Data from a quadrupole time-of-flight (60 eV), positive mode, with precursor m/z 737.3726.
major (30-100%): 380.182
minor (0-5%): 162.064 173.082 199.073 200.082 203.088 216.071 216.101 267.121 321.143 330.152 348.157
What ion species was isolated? [2M+Na]+. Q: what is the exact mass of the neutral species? 357.1913. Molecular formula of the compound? C17H23N7O2. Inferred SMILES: Cn1ncc(-c2cc(CN3CC(OC)C(c4cn(C)nn4)C3)on2)c1C.
